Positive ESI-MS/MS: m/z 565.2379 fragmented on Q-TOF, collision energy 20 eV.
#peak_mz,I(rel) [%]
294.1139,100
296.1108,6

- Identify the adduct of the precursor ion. [2M+Na]+
- What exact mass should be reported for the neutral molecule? 271.1242
- Formula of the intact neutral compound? C13H21NO3S
